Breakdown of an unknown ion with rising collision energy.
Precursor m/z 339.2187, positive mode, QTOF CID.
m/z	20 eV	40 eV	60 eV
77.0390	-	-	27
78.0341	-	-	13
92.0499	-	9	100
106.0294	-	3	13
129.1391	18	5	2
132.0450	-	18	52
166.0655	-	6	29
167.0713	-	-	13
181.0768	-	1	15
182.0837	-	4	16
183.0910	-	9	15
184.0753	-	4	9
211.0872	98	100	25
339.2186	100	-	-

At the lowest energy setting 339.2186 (C20H27N4O+) is the base peak; at the highest, 92.0499 (C6H6N+) is.
{"adduct": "[M+H]+", "fragments": "211.0872 C13H11N2O+, 183.0910 C12H11N2+, 182.0837 C12H10N2+, 181.0768 C12H9N2+, 166.0655 C12H8N+, 132.0450 C8H6NO+, 129.1391 C7H17N2+, 92.0499 C6H6N+", "formula": "C20H26N4O", "smiles": "CC(C)N1CCN(C(=O)c2ccccc2NCc2cccnc2)CC1"}
